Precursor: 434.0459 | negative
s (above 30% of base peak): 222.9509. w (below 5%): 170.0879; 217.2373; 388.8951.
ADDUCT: [M+HCOO]-
FORMULA: C16H16BrN5O2
NAME: N-{[5-(3-bromophenyl)-1,2,4-oxadiazol-3-yl]methyl}-3-ethyl-1-methyl-1H-pyrazole-4-carboxamide
SMILES: CCc1nn(C)cc1C(=O)NCc1noc(-c2cccc(Br)c2)n1
INSTRUMENT: Bruker timsTOF Pro 2
COLLISION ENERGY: stepped 20/40/60 eV
CCS: 259.2
